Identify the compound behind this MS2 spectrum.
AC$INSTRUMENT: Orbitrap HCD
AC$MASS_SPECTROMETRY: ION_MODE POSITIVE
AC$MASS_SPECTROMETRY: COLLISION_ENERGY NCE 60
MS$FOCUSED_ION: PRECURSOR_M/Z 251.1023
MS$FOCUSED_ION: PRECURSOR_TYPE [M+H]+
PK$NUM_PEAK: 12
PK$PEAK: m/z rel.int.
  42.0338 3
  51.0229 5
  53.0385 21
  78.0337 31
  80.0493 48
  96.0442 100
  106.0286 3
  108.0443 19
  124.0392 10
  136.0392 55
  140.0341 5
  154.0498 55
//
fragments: 136.0392 C7H6NO2+, 96.0442 C5H6NO+, 80.0493 C5H6N+
formula: C12H14N2O4
rdbe: 7
groups: carboxylic acid, amide, methoxy, pyridine, pyrrolidine
smiles: COc1ncccc1C(=O)N1CCC(C(=O)O)C1
